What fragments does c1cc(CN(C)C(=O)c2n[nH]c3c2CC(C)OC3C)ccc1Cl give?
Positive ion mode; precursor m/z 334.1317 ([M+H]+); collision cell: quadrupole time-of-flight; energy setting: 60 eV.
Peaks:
# S [> 30 %]
125.016 [C7H6Cl+]
# M [5–30 %]
89.039 [C7H5+],99.000
# W [≤ 5 %]
135.056
